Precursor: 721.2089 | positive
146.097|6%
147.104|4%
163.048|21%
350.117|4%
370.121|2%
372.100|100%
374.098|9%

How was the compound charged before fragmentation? [2M+Na]+. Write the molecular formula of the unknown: C16H19N3O4S. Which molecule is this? ethyl 5-[(6-methyl-1,2,3,4-tetrahydroquinolin-1-yl)sulfonyl]-1H-pyrazole-4-carboxylate. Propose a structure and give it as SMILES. CCOC(=O)c1cn[nH]c1S(=O)(=O)N1CCCc2cc(C)ccc21. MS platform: Bruker timsTOF Pro 2. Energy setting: 40 eV. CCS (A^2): 264.1.
